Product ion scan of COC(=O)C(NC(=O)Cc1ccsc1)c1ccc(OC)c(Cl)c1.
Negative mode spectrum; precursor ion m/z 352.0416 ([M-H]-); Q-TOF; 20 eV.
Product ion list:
| m/z | rel. int. | ion |
|---|---|---|
| 151.9907 | 11 |  |
| 276.0255 | 3 | C14H11ClNOS- |
| 276.9968 | 7 |  |
| 304.9934 | 100 | C14H8ClNO3S- |
| 320.0158 | 66 | C15H11ClNO3S- |
| 337.0187 | 8 | C15H12ClNO4S- |
| 352.0427 | 7 | C16H15ClNO4S- |
CCS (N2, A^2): 179.4
